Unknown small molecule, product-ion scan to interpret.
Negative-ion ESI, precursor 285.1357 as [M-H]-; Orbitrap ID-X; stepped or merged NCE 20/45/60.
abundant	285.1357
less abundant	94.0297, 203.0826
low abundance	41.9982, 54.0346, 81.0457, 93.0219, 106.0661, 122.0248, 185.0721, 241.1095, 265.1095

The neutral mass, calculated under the [M-H]- assumption, is 285.1357 + 1.0073 = 286.1430 Da.
Of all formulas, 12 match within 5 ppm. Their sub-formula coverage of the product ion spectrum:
C15H18N4O2 0.0 ppm, 97%
C7H20ClFN8O -1.0 ppm, 44%
C12H19FN4O3 -4.0 ppm, 72%
C10H18F4N4O +4.6 ppm, 29%
Consensus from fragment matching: C15H18N4O2 (0.0 ppm error, RDBE 9).
Candidate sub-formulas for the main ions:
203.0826 C11H11N2O2-, loss of C4H6N2
185.0721 C11H9N2O-, loss of C4H8N2O
94.0297 C5H4NO-, loss of C10H13N3O
93.0219 C5H3NO-, loss of C10H14N3O
54.0346 C3H4N-, loss of C12H13N3O2
Structure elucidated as Cn1nccc1C1CCCCN1C(=O)c1ccc[nH]c1=O; its formula is C15H18N4O2.
